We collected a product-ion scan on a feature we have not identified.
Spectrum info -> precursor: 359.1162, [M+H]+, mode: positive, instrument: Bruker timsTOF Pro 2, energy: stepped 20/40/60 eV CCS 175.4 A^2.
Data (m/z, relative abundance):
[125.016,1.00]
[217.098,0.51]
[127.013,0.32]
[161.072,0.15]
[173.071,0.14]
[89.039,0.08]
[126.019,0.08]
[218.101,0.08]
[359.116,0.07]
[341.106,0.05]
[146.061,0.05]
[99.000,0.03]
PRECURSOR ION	C19H20ClN2O3+
FRAGMENTS	217.098 C12H13N2O2+; 173.071 C10H9N2O+; 161.072 C9H9N2O+; 125.016 C7H6Cl+; 89.039 C7H5+
DIAGNOSTIC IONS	125.016 = chlorobenzyl
FORMULA	C19H19ClN2O3
SMILES	c1cccc2c(C)nn(CC(O)COCc3ccccc3Cl)c(=O)c12
NAME	2-{3-[(2-chlorophenyl)methoxy]-2-hydroxypropyl}-4-methyl-1,2-dihydrophthalazin-1-one
